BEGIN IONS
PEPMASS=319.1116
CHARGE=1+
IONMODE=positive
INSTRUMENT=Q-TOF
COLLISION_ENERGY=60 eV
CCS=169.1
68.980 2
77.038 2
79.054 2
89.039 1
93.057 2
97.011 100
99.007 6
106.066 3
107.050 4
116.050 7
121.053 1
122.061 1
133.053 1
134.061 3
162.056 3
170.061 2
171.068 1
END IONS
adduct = [M+H]+
formula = C16H18N2O3S
groups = amide; benzene ring; thiophene
smiles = C(C)(=O)Nc1ccccc1OCC(=O)N(C)Cc1cccs1
